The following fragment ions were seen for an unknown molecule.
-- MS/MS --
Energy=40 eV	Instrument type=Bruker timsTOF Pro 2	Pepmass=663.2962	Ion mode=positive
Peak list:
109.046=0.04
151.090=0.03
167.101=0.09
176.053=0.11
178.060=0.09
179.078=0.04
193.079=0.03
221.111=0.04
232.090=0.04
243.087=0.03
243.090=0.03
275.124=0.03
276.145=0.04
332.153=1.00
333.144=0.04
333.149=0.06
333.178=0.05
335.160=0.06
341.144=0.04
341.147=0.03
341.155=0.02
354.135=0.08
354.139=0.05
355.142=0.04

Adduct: [2M+H]+
Formula: C16H18FN5O2
Groups: amide; secondary amine; benzene ring; morpholine; pyrrolidine; aryl fluoride
Smiles: O=C(c1cn(Cc2cccc(F)c2)nn1)N1CCOC2CNCC21
